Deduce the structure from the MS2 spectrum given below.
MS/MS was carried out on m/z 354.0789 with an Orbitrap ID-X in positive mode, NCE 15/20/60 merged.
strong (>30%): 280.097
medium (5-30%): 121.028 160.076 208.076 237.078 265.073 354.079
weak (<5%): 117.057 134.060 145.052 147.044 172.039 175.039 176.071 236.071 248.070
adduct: [M+H]+
formula: C19H15NO4S
smiles: COc1ccc(N2C=C3C(=O)c4ccccc4OC3SCC2=O)cc1
